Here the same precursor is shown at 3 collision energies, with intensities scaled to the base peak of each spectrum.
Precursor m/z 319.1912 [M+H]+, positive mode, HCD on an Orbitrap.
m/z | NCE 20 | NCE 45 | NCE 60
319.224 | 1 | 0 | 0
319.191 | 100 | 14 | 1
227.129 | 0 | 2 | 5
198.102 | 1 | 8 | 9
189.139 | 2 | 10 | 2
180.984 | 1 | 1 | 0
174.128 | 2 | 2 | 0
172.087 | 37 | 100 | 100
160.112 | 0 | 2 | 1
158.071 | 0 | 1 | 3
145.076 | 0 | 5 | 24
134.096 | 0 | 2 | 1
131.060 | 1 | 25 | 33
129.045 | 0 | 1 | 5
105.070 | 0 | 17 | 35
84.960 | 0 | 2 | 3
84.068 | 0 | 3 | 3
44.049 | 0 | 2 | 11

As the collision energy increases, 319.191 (C20H23N4+) gives way to 172.087 (C10H10N3+) as the dominant ion.
Identify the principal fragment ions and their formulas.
172.087 C10H10N3+, 131.060 C8H7N2+, 105.070 C8H9+, 44.049 C2H6N+
Elemental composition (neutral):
C20H22N4
Translate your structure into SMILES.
c1ccc(CCN2CCN(c3ncnc4ccccc34)CC2)cc1
